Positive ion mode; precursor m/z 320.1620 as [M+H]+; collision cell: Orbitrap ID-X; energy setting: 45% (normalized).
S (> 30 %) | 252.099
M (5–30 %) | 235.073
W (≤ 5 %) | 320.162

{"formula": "C17H17N7", "class": "Organoheterocyclic compounds > Pyridines and derivatives > Pyrazolylpyridines", "groups": "pyridine; pyrazole; pyrimidine", "smiles": "Nc1ncnc2c1c(-c1cnc3[nH]ccc3c1)nn2C1CCCC1"}
